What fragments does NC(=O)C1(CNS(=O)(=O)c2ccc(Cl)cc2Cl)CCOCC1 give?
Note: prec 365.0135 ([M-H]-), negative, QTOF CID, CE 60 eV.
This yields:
m/z,INTENSITY,Ion
223.934,55,C6H4Cl2NO2S-
189.974,4,C6H5ClNO2S-
187.958,34,C6H3ClNO2S-
159.981,12,
159.973,62,
144.962,7,C6H3Cl2-
128.072,52,C6H10NO2-
126.056,64,C6H8NO2-
126.013,7,
124.008,9,
123.996,18,
111.032,4,
111.001,21,C6H4Cl-
110.061,100,C6H8NO-
108.046,68,C6H6NO-
98.061,77,C5H8NO-
97.017,11,
81.052,6,
77.966,90,NO2S-
CCS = 176.7
